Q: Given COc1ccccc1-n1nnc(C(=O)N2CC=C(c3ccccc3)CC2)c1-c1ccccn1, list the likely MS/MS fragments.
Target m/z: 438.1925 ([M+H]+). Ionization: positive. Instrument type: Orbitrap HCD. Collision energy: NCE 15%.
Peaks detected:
strong (>30%): 438.192 [C26H24N5O2+]
medium (5-30%): 143.085 [C11H11+] 236.058 251.082 253.097 279.088 [C15H11N4O2+]
weak (<5%): 158.097 [C11H12N+] 225.102 280.108 287.118 296.115 [C15H14N5O2+] 308.114 [C16H14N5O2+] 410.186
